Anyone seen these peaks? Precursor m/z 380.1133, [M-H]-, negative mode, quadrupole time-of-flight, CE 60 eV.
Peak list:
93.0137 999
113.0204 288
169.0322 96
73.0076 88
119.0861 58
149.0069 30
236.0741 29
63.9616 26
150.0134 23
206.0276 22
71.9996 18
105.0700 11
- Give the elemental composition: C19H21F2NO3S
- functional_groups: sulfonamide, benzene ring, aryl fluoride
- Structure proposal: CCc1ccccc1S(=O)(=O)NC1(c2ccc(F)cc2F)CCOCC1
